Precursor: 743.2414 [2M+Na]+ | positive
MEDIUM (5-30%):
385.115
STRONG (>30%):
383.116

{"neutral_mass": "360.1256", "formula": "C17H20N4O3S", "instrument": "Bruker timsTOF Pro 2", "collision_energy": "20 eV", "ccs": "254.1"}
